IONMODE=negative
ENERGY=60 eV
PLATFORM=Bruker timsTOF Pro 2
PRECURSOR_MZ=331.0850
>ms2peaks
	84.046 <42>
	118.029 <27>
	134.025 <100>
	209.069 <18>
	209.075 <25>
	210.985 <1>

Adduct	[M+Cl]-
Neutral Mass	296.1161
Candidate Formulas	C17H16N2O3 (-1.7 ppm), C15H21O4P (-7.3 ppm), C13H20N4S2 (+9.0 ppm); 33 CHNOPSFCl formulas within 10 ppm
Formula	C17H16N2O3
Rdbe	11
Groups	amide, phenol, benzene ring
Smiles	O=C(Nc1ccccc1O)c1cccc(NC(=O)C2CC2)c1
